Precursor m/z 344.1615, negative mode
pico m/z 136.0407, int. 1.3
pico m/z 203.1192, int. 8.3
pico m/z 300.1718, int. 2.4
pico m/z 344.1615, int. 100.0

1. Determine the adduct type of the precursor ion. [M-H]-
2. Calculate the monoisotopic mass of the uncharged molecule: 345.1689
3. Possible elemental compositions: C18H23N3O4 (-0.2 ppm), C14H27F3NO3P (+2.1 ppm), C14H30F2NO2PS (-4.4 ppm); 25 CHNOPSFCl formulas within 5 ppm
4. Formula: C18H23N3O4
5. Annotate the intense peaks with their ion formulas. 203.1192 C12H15N2O-
6. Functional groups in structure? carboxylic acid; amide; urea; benzene ring; piperidine; pyrrolidine
7. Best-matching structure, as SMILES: N1(C(=O)N2CCC(C(=O)Nc3ccc(C(=O)O)cc3)CC2)CCCC1
8. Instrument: Orbitrap ID-X
9. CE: 20% (normalized)
